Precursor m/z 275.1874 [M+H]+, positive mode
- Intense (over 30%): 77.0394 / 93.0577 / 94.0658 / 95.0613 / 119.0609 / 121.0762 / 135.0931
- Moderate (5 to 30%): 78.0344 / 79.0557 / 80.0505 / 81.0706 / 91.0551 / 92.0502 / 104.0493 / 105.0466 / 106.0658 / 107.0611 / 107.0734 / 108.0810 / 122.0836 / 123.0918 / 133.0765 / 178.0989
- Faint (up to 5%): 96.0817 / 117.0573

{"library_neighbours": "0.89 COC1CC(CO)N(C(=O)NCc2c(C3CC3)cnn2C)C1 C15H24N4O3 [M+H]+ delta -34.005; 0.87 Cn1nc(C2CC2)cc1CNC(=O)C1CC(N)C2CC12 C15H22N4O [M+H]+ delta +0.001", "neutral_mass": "274.1794", "formula": "C15H22N4O", "fragments": "135.0931 C8H11N2+; 121.0762 C7H9N2+; 119.0609 C7H7N2+; 95.0613 C5H7N2+; 94.0658 C6H8N+; 93.0577 C6H7N+; 80.0505 C5H6N+; 77.0394 C6H5+", "smiles": "Cn1ncc(C2CC2)c1CNC(=O)NC1C2CCCC21", "instrument": "Bruker timsTOF Pro 2", "collision_energy": "60 eV"}
